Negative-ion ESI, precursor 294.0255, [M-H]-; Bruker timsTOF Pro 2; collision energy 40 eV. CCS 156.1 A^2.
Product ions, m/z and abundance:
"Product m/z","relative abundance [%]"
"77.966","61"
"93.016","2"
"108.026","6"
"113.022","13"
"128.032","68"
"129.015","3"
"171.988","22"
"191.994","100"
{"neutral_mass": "295.0326", "precursor_ion": "C10H10F2NO5S-", "fragments": "171.988 C6H3FNO2S-, 113.022 C6H3F2-, 77.966 NO2S-", "formula": "C10H11F2NO5S", "rdbe": "5", "groups": "carboxylic acid, alcohol, sulfonamide, benzene ring, aryl fluoride", "smiles": "c1c(F)ccc(F)c1S(=O)(=O)NCC(C)(O)C(=O)O"}
